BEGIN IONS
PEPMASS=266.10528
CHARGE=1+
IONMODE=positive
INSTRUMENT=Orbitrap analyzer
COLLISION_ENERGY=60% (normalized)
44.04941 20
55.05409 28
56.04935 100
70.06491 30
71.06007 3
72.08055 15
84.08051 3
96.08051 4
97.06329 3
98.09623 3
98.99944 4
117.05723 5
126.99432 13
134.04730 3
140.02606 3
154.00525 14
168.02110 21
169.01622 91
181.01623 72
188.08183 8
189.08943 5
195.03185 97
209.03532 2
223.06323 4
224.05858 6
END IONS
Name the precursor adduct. [M+H]+
Composition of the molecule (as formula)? C13H16ClN3O
Annotation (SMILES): CC1CCN(c2nc3cc(Cl)ccc3o2)CCN1
